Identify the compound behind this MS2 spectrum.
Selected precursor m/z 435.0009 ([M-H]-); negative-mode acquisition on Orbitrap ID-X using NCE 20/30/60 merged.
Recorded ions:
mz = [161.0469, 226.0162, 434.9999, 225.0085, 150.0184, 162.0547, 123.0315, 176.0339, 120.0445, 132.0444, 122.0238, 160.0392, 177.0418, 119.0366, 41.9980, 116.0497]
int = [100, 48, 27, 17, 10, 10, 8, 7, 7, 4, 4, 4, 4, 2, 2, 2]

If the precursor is [M-H]-, then M = 435.0009 + 1.0073 = 436.0082 Da.
The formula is C18H17BrN2O4S (-2.4 ppm, RDBE 11).
My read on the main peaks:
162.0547 C9H8NO2-, loss of C9H8BrNO2S
161.0469 C9H7NO2-, loss of C9H9BrNO2S
160.0392 C9H6NO2-, loss of C9H10BrNO2S
132.0444 C8H6NO-, loss of C10H10BrNO3S
120.0445 C7H6NO-, loss of C11H10BrNO3S
Portions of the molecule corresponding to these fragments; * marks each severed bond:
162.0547 *c1cc2c(cc1C)OCC(=O)N2
161.0469 *c1cc2c(cc1C)OCC(=O)N2
160.0392 *c1cc2c(cc1C)OCC(=O)N2
Correct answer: Cc1cc2c(cc1S(=O)(=O)N1CCCc3cc(Br)ccc31)NC(=O)CO2 with formula C18H17BrN2O4S
